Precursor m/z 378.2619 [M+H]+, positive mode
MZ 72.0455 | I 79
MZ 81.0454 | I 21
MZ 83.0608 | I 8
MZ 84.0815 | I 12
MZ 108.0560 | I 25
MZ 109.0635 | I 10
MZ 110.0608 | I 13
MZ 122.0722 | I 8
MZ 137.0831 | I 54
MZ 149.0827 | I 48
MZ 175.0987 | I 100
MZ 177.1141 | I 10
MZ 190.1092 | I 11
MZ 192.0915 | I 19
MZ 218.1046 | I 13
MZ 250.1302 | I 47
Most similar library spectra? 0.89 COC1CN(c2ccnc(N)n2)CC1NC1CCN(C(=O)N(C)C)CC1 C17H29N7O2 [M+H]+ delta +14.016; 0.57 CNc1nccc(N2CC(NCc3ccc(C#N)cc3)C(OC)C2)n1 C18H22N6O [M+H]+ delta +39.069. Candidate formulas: C18H31N7O2 (+1.9 ppm), C20H37F2NOS (-4.7 ppm), C22H35NO4 (-5.3 ppm), C19H36FNO5 (-8.3 ppm); 22 CHNOPSFCl formulas within 10 ppm. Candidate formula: C18H31N7O2. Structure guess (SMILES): CNc1nccc(N2CC(NC3CCN(C(=O)N(C)C)CC3)C(OC)C2)n1. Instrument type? Bruker timsTOF Pro 2. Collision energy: 60 eV. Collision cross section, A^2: 186.2.
